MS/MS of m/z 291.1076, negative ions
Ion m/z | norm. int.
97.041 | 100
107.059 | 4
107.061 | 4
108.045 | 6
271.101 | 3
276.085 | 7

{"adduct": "[M-H]-", "formula": "C11H15F3N4O2", "fragments": "276.085 C10H11F3N4O2-; 108.045 C6H6NO-; 97.041 C4H5N2O-", "smiles": "FC(F)(F)CN1CCC(NC(=O)c2cn(C)c(=O)[nH]2)C1", "instrument": "Bruker timsTOF Pro 2", "collision_energy": "40 eV", "ccs": "170.2"}
